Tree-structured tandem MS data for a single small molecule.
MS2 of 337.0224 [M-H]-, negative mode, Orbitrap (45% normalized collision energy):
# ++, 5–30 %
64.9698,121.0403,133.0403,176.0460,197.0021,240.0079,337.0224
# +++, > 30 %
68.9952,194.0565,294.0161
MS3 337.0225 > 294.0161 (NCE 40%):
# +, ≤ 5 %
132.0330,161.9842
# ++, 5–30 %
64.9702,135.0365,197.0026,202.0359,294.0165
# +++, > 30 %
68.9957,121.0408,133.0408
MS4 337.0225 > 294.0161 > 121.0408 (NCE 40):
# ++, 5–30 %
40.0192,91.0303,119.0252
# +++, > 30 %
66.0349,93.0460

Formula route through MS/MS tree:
C10H8F3N4O4S- -(CHNO)-> C9H7F3N3O3S-
1. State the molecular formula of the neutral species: C10H9F3N4O4S
2. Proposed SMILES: Cn1c(=O)[nH]c(=O)c2cc(S(=O)(=O)NCC(F)(F)F)cnc21
